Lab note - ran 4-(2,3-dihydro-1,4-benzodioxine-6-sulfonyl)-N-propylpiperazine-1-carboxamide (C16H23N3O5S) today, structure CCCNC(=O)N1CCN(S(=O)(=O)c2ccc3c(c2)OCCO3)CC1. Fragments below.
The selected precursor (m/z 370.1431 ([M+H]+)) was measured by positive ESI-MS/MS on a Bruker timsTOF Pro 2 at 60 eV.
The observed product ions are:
| peak_mz | Relative intensity |
| ----- | ----- |
| 135.045 | 100 |
| 107.013 | 91 |
| 85.076 | 57 |
| 151.040 | 17 |
| 77.039 | 8 |
| 79.019 | 5 |
| 79.054 | 4 |
| 86.084 | 4 |
| 163.049 | 3 |
| 105.034 | 3 |
